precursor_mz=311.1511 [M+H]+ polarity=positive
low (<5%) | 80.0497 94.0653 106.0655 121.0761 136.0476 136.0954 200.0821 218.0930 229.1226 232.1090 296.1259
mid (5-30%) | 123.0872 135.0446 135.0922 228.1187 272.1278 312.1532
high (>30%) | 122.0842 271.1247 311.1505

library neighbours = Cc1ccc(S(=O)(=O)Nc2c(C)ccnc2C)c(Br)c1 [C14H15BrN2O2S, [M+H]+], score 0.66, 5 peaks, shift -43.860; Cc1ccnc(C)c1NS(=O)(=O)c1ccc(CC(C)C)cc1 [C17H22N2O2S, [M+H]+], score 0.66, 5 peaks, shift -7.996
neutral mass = 310.1430
candidate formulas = C11H24Cl2N6 (-0.4 ppm), C10H18N10S (+0.5 ppm), C15H23N2O3P (-2.6 ppm), C17H18N4O2 (+2.7 ppm), C13H24ClFN2O3 (-6.9 ppm); 32 CHNOPSFCl formulas within 10 ppm
formula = C17H18N4O2
precursor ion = C17H19N4O2+
fragments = 135.0922 C8H11N2+; 122.0842 C7H10N2+; 94.0653 C6H8N+
smiles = COc1ccc(-c2nc(CNC(C)c3ccncc3)no2)cc1
instrument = Bruker timsTOF Pro 2
collision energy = 20 eV
ccs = 175.4
